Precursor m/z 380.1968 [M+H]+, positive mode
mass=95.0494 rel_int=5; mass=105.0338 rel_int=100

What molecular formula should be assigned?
C22H25N3O3
Double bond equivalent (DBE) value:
12
Structure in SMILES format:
CN(C)C(=O)Cc1ccc(NC(=O)C2CCCN2C(=O)c2ccccc2)cc1
Instrument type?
Orbitrap ID-X
CE:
60% (normalized)
